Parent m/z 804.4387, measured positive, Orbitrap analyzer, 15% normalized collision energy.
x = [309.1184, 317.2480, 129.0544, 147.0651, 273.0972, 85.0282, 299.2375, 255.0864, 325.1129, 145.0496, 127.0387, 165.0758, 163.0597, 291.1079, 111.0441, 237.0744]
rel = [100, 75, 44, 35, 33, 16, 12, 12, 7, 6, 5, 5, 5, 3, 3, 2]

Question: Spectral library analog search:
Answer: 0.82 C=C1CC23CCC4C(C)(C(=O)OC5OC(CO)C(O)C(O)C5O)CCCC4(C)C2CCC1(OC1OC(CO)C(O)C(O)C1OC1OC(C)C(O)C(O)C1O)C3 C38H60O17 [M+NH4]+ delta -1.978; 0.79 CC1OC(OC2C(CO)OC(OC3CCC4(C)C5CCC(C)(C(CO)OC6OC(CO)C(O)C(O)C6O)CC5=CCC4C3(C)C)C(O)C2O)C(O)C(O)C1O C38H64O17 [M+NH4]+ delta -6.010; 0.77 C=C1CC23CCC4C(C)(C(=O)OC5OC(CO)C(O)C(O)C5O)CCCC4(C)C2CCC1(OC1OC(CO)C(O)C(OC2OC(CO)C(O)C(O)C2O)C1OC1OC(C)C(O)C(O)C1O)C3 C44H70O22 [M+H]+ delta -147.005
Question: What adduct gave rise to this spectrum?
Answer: [M+NH4]+
Question: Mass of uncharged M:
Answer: 786.4038
Question: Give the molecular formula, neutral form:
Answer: C39H62O16
Question: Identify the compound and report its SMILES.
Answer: CC(=O)C1=CCC2C3CCC4CC(OC5OC(CO)C(OC6OC(C)C(O)C(O)C6O)C(O)C5OC5OC(CO)C(O)C(O)C5O)CCC4(C)C3CCC12C
